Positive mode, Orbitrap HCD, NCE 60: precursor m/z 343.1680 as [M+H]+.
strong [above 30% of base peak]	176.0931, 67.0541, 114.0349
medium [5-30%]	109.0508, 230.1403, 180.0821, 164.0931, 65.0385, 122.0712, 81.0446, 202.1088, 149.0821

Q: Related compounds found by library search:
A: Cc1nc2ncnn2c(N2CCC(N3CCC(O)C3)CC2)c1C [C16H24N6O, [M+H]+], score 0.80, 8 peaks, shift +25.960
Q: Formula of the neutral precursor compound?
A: C17H19FN6O
Q: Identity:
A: 2-[(1-{5,6-dimethyl-[1,2,4]triazolo[1,5-a]pyrimidin-7-yl}pyrrolidin-3-yl)methoxy]-5-fluoropyridine
Q: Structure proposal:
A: Cc1nc2ncnn2c(N2CCC(COc3ccc(F)cn3)C2)c1C
